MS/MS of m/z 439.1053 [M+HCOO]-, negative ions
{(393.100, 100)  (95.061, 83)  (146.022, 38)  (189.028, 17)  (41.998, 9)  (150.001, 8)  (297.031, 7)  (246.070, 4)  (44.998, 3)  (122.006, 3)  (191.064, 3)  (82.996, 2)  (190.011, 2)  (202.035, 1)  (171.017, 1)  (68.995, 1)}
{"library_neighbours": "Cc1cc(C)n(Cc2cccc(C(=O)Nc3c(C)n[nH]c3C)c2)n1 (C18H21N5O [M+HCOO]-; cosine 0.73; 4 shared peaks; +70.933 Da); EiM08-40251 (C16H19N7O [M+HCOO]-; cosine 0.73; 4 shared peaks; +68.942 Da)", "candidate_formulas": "C18H17F3N4OS (-1.1 ppm), C19H19FO8 (+1.8 ppm), C11H17F2N8O4P (-1.9 ppm), C10H16ClF5N8O (+3.9 ppm); 91 CHNOPSFCl formulas within 5 ppm", "formula": "C18H17F3N4OS", "precursor_ion": "C19H18F3N4O3S-", "fragments": "393.100 C18H16F3N4OS-, 189.028 C7H4F3N2O-, 146.022 C6H3F3N-, 95.061 C5H7N2-, 41.998 CNO-", "smiles": "Cc1cc(C)n(C(CNC(=O)c2ccc(C(F)(F)F)nc2)c2ccsc2)n1", "instrument": "Orbitrap ID-X, MSn scans merged into one pseudo-MS2", "collision_energy": "NCE 15/20/40/60 merged"}
